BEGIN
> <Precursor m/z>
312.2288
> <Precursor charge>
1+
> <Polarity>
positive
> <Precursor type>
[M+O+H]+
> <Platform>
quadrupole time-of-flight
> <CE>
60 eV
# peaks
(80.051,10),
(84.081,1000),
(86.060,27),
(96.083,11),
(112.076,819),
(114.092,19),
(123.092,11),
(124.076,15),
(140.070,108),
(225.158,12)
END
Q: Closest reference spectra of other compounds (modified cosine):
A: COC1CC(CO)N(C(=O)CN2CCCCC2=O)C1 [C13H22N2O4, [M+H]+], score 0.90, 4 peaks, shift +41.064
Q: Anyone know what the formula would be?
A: C16H29N3O2
Q: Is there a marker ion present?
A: 84.081 = tetrahydropyridinium (piperidine type)
Q: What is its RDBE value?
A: 4
Q: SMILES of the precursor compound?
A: CCN(CCCN1CCCC1)C(=O)CN1CCCCC1=O
